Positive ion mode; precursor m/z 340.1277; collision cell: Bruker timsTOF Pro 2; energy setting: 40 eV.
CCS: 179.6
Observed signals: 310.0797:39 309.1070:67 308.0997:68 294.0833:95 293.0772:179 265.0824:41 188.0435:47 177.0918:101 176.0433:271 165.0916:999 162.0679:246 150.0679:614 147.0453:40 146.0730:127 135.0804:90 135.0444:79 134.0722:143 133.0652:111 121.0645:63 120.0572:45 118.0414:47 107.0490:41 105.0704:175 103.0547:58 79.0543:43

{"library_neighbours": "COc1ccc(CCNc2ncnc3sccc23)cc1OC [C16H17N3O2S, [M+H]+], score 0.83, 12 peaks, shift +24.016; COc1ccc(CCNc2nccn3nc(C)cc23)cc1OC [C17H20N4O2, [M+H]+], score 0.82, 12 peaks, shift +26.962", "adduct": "[M+H]+", "candidate_formulas": "C11H19F6N3S (+0.1 ppm), C16H16F3N3O2 (+2.8 ppm), C10H19ClFN7O3 (-5.2 ppm), C13H23ClFN3O2S (+6.1 ppm); 64 CHNOPSFCl formulas within 10 ppm", "formula": "C16H16F3N3O2", "rdbe": "9", "groups": "methoxy, benzene ring, pyrimidine, trifluoromethyl", "smiles": "c1(OC)cc2c(cc1OC)CN(c1nccc(C(F)(F)F)n1)CC2"}
